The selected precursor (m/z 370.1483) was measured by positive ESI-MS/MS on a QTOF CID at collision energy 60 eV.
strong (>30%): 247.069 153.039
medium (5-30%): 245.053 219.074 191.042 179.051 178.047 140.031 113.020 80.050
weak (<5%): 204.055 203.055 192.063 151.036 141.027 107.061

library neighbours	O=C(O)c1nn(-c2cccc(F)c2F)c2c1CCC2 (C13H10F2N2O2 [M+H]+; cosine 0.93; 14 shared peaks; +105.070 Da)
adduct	[M+H]+
formula	C19H17F2N5O
fragments	247.069 C13H9F2N2O+; 245.053 C13H7F2N2O+; 219.074 C12H9F2N2+; 203.055 C12H7F2N+; 191.042 C10H5F2N2+; 113.020 C6H3F2+; 107.061 C6H7N2+; 80.050 C5H6N+
groups	amide; benzene ring; pyrazole; aryl fluoride
smiles	c1(-n2nc(C(=O)N3CCc4[nH]ncc4C3)c3c2CCC3)ccc(F)c(F)c1
name	1-(3,4-difluorophenyl)-3-{1H,4H,5H,6H,7H-pyrazolo[4,3-c]pyridine-5-carbonyl}-1H,4H,5H,6H-cyclopenta[c]pyrazole
